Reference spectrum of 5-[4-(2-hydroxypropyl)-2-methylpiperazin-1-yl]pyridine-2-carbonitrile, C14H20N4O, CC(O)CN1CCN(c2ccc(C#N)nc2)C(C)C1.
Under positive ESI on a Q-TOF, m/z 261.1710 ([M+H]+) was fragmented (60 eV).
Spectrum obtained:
76.018|35.3
92.049|42.0
103.029|100.0
119.061|56.5
132.056|27.6
144.055|43.3
170.071|40.9
171.070|26.7
Ion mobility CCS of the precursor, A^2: 168.0
